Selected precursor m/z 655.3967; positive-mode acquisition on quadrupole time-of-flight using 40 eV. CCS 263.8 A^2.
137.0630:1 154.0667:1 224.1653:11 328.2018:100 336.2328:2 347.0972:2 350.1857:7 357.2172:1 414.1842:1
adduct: [2M+H]+
formula: C19H25N3O2
smiles: COc1ccccc1CC1CCN(C(=O)c2n[nH]c(C)c2C)CC1
